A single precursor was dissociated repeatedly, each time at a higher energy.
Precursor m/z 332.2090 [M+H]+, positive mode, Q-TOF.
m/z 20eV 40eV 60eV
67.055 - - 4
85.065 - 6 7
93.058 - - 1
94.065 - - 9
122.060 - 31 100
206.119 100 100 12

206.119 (C12H16NO2+) is most intense at low collision energy but is overtaken by 122.060 (C7H8NO+) at high collision energy.
FRAGMENTS	206.119 C12H16NO2+; 122.060 C7H8NO+
FORMULA	C17H25N5O2
SMILES	c1c(C(=O)NC(C)c2ncnn2C)c(C)n(C2CCCOC2)c1C
NAME	2,5-dimethyl-N-[1-(1-methyl-1H-1,2,4-triazol-5-yl)ethyl]-1-(oxan-3-yl)-1H-pyrrole-3-carboxamide
